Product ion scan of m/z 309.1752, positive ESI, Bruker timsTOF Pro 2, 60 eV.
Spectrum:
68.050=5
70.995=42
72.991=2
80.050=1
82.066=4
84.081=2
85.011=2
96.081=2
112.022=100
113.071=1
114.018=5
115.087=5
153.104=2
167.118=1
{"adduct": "[M+H]+", "formula": "C15H24N4OS", "smiles": "CCN1CCN(C2CCN(Cc3cnc(C)s3)CC2)C1=O", "name": "1-ethyl-3-{1-[(2-methyl-1,3-thiazol-5-yl)methyl]piperidin-4-yl}imidazolidin-2-one"}
